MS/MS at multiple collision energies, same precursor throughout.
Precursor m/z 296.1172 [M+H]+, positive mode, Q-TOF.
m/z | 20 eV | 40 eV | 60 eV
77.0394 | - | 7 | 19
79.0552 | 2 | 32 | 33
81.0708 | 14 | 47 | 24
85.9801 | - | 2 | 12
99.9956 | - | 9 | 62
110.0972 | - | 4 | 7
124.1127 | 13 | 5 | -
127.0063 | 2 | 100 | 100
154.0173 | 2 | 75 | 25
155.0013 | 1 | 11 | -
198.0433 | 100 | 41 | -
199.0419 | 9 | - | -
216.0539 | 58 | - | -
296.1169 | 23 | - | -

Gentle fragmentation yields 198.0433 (C8H9ClN3O+) as the main ion, while stronger fragmentation makes 127.0063 (C5H4ClN2+) the main ion.
formula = C14H18ClN3O2
smiles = C1CCC2(C1)CN(C(=O)c1nc(C)ncc1Cl)CCO2
name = 9-(5-chloro-2-methylpyrimidine-4-carbonyl)-6-oxa-9-azaspiro[4.5]decane
